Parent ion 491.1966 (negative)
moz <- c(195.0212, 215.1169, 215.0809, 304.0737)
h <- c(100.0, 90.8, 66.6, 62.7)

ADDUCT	[M-H]-
NEUTRAL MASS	492.2043
FORMULA	C23H32N4O6S
RDBE	10
SMILES	O=C(CN1C(=O)C2CCCCN2c2ccc(S(=O)(=O)N3CCCC3)cc21)NCC1COCCO1
INSTRUMENT	Orbitrap ID-X
COLLISION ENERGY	60% (normalized)
